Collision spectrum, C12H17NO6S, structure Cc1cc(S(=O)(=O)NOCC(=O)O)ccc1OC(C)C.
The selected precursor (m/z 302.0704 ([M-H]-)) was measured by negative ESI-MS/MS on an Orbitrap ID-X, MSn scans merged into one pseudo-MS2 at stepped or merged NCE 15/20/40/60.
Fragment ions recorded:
(121.0534,100)
(228.0698,75) "C10H14NO3S-"
(185.0153,58) "C7H7NO3S-"
(63.9624,12) "O2S-"
